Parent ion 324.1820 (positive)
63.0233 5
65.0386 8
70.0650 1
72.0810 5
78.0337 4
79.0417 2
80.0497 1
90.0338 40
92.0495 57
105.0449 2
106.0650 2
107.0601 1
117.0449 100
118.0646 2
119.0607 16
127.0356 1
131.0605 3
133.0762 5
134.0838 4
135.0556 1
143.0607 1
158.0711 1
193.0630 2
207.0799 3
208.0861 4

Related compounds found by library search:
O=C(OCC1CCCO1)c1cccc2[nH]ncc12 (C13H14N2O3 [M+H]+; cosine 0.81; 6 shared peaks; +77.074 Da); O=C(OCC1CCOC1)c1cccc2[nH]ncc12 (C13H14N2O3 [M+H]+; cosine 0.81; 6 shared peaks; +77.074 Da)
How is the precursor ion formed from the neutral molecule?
[M+H]+
Candidate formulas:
C18H21N5O (+0.4 ppm), C10H25N7O3S (+2.4 ppm), C13H27FN3O3P (-8.3 ppm), C18H26FNOS (+8.7 ppm); 21 CHNOPSFCl formulas within 10 ppm
What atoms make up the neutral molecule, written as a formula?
C18H21N5O
Candidate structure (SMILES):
Cc1nc(C(=O)N(CCN(C)C)Cc2ccccn2)ccc1C#N
Instrument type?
Bruker timsTOF Pro 2
CE:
60 eV
Collision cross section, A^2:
176.4
